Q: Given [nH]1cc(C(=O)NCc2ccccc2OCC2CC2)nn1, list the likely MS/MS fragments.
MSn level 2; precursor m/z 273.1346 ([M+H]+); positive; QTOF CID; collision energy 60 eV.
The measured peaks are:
"77.039","1.000" "C6H5+";"107.049","0.461" "C7H7O+";"91.055","0.373" "C7H7+";"79.055","0.288" "C6H7+";"96.020","0.285" "C3H2N3O+";"105.071","0.080" "C8H9+";"103.054","0.072" "C8H7+"
